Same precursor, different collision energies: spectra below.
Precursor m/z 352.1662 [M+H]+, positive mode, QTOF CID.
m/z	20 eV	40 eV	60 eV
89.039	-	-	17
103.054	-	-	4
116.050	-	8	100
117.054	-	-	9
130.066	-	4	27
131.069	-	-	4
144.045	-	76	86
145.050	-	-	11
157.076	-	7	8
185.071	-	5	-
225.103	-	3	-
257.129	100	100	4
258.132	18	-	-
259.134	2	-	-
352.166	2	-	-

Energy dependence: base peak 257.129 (C15H17N2O2+) at low CE -> 116.050 (C8H6N+) at high CE.
FRAGMENTS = 257.129 C15H17N2O2+, 144.045 C9H6NO+, 130.066 C9H8N+, 116.050 C8H6N+, 89.039 C7H5+
FORMULA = C20H21N3O3
SMILES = COC1CC(COc2cccnc2)N(C(=O)c2cccc(CC#N)c2)C1
